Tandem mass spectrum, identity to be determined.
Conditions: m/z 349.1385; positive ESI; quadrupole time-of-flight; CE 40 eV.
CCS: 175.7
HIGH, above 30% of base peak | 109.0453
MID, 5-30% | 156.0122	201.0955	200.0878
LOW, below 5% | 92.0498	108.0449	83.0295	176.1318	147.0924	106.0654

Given [M+H]+, one obtains M = 349.1385 - 1.0073 = 348.1312 Da.
Taking C18H21FN2O2S from the 87 candidates at 10 ppm (+1.3 ppm error, RDBE 9).
Observed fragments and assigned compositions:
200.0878 C13H11FN+, loss of C5H11NO2S
156.0122 C6H6NO2S+, loss of C12H16FN
109.0453 C7H6F+, loss of C11H16N2O2S; fluorobenzyl
92.0498 C6H6N+, loss of C12H16FNO2S
Annotated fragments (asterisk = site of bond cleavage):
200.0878 *c1ccc(NCc2ccc(F)cc2)cc1
109.0453 *Cc1ccc(F)cc1
92.0498 *Nc1ccc(*)cc1
Answer: C18H21FN2O2S, O=S(=O)(NC1CCCC1)c1ccc(NCc2ccc(F)cc2)cc1
